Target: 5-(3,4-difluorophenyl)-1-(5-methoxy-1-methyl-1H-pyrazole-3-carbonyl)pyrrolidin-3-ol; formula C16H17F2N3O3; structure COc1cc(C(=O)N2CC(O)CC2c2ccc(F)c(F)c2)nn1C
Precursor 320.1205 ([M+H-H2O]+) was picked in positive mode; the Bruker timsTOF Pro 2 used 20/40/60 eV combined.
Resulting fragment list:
139.0508,100 C6H7N2O2+ | 124.0268,10 C5H4N2O2+ | 320.1148,4 | 81.0440,3 C4H5N2+ | 96.0326,2
Collision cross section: 166.1
